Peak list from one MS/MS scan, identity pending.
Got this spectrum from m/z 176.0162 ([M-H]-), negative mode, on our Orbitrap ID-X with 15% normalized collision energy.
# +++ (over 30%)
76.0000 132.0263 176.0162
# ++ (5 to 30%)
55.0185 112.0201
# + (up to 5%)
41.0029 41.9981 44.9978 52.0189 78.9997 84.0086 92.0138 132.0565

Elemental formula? C6H5F2NO3
Total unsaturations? 4
Connectivity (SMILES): O=C(O)Cc1coc(C(F)F)n1
